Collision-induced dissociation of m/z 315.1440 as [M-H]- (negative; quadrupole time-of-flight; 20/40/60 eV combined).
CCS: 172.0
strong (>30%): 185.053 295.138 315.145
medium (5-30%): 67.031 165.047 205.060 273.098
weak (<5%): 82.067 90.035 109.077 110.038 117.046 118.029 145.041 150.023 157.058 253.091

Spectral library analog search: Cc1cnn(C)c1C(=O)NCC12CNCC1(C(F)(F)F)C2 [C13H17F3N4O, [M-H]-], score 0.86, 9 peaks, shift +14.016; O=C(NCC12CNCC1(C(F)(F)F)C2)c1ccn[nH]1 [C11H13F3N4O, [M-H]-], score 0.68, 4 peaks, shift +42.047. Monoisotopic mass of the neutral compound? 316.1511. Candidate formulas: C14H19F3N4O (+0.6 ppm), C12H24N6S2 (+2.8 ppm), C15H24O7 (-2.9 ppm), C9H26ClN6O2P (-9.7 ppm); 40 CHNOPSFCl formulas within 10 ppm. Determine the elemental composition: C14H19F3N4O. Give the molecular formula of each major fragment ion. 295.138 C14H17F2N4O-, 273.098 C11H12F3N4O-, 205.060 C8H8F3N2O-, 185.053 C8H7F2N2O-, 165.047 C8H6FN2O-. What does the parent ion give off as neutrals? FH (hydrogen fluoride) to 295.138, C3H6 (propene) to 273.098. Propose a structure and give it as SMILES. FC(F)(F)C12CNCC1(CNC(=O)c1ccnn1C(C)C)C2.
